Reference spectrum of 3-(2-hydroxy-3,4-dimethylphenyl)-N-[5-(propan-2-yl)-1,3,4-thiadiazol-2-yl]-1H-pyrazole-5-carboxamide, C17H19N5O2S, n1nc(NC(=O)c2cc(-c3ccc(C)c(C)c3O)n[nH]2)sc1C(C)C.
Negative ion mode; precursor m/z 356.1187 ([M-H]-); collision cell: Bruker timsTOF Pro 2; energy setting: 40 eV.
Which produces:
**dominant [30-100%]** 187.0881 255.0891
**intermediate [5-30%]** 142.0439 146.0611 185.0621 212.0824
**minor [0-5%]** 157.0656
CCS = 192.1
